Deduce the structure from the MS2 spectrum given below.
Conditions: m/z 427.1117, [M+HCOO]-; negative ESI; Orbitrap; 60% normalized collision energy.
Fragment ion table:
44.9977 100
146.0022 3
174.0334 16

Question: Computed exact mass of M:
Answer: 382.1133
Question: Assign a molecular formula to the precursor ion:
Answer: C17H23N4O5S2-
Question: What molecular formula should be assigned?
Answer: C16H22N4O3S2
Question: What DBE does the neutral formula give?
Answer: 8
Question: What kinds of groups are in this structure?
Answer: amide, sulfonamide, piperidine, thiophene, imidazole
Question: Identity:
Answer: 1-[(1-ETHYL-1H-IMIDAZOL-4-YL)SULFONYL]-N-[(THIOPHEN-2-YL)METHYL]PIPERIDINE-4-CARBOXAMIDE
Question: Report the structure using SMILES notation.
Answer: CCn1cnc(S(=O)(=O)N2CCC(C(=O)NCc3cccs3)CC2)c1
